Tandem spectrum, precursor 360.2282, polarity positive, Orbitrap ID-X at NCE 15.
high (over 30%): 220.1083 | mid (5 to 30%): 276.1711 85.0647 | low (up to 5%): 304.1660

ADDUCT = [M+H]+
FORMULA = C20H29N3O3
FRAGMENTS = 304.1660 C16H22N3O3+, 276.1711 C15H22N3O2+, 220.1083 C11H14N3O2+, 85.0647 C5H9O+
NEUTRAL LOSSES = C4H8 (butene) to 304.1660
RDBE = 8
GROUPS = carbamate, benzene ring, pyrazole
SMILES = CC(Cc1cccc2c1cnn2C1CCCCO1)NC(=O)OC(C)(C)C
